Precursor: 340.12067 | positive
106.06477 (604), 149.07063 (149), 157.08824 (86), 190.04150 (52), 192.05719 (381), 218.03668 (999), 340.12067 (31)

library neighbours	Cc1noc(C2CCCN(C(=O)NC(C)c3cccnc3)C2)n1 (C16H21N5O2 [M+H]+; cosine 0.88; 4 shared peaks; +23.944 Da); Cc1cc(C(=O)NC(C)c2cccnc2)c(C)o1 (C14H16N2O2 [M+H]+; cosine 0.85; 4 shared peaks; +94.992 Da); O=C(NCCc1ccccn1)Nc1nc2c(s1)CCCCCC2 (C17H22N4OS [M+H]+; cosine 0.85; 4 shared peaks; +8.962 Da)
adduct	[M+H]+
neutral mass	339.1138
formula	C19H18ClN3O
rdbe	12
smiles	C(C)(NC(=O)c1cc(-c2ccc(Cl)cc2)cn1C)c1cccnc1
name	4-(4-CHLOROPHENYL)-1-METHYL-N-[1-(PYRIDIN-3-YL)ETHYL]-1H-PYRROLE-2-CARBOXAMIDE
instrument	Orbitrap ID-X
collision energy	NCE 45%
